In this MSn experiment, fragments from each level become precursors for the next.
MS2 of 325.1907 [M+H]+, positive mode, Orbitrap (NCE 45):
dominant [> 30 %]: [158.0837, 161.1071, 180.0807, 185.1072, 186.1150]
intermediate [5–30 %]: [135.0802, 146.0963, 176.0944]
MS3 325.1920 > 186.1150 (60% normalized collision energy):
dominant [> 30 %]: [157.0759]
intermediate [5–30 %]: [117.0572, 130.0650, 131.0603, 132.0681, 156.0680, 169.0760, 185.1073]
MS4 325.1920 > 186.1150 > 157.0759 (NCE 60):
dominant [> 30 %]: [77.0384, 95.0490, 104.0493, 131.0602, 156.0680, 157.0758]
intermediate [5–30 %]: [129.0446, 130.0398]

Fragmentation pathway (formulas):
C20H25N2O2+ -(C8H11O2)-> C12H14N2+ -(C2H5)-> C10H9N2+
Q: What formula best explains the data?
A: C20H24N2O2
Q: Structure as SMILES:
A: Cc1cccc(OCC(=O)Nc2ccccc2N2CCCC2)c1C
